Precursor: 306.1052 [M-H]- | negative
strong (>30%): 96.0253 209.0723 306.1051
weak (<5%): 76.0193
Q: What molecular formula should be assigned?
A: C18H14FN3O
Q: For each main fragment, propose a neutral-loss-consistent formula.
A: 209.0723 C13H9N2O-; 96.0253 C5H3FN-
Q: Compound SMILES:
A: O=C(Nc1ccc(Cc2ccncc2)cc1)c1ccncc1F
Q: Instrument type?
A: Bruker timsTOF Pro 2
Q: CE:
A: 20 eV
Q: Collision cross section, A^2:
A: 178.8
